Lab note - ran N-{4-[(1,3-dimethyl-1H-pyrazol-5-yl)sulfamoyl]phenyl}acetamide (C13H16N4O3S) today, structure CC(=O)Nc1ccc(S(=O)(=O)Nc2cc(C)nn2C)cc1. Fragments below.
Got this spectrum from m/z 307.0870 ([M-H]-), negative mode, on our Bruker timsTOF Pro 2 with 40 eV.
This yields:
#mass  I(rel)
110.072  0.40
133.054  1.00
134.061  0.81
149.048  0.17
198.024  0.25
198.068  0.24
200.107  0.27
307.090  0.22
CCS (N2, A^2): 173.1
